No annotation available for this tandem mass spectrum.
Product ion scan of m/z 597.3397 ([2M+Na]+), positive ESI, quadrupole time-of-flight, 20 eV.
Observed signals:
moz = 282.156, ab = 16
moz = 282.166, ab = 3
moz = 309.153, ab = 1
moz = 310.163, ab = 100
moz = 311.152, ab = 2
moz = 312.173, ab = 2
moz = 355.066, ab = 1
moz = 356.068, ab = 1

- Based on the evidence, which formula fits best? C15H21N5O
- Please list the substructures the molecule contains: amide, benzene ring
- Putative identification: 2-(5-tert-butyl-1H-1,2,3,4-tetrazol-1-yl)-N-(4-ethylphenyl)acetamide
- Connectivity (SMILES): c1(CC)ccc(NC(=O)Cn2nnnc2C(C)(C)C)cc1
